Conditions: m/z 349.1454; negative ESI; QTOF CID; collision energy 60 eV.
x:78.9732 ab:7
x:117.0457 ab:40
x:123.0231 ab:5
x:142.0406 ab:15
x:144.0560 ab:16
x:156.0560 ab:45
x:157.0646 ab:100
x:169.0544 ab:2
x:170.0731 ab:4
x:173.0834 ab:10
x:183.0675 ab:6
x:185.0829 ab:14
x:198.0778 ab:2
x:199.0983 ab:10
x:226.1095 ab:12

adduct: [M-H]-
neutral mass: 350.1525
formula: C15H22N6O2S
precursor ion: C15H21N6O2S-
fragments: 226.1095 C12H12N5-, 183.0675 C10H7N4-, 173.0834 C9H9N4-, 170.0731 C10H8N3-, 123.0231 C2H7N2O2S-, 78.9732 HNO2S-
smiles: CN(C)S(=O)(=O)N1CCN(Cc2nc(N)c3ccccc3n2)CC1
